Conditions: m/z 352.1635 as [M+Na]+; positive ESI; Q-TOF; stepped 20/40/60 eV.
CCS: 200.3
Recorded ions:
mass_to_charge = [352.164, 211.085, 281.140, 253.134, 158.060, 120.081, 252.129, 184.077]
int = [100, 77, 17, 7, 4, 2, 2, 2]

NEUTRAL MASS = 329.1739
PRECURSOR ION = C18H23N3NaO3+
FRAGMENTS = 211.085 C11H12N2NaO+; 158.060 C10H8NO+
FORMULA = C18H23N3O3
RDBE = 9
GROUPS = alcohol; urea; benzene ring
SMILES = Cc1ccc(-c2cc(CNC(=O)NC3CCC(O)CC3)on2)cc1
NAME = 1-(4-hydroxycyclohexyl)-3-{[3-(4-methylphenyl)-1,2-oxazol-5-yl]methyl}urea
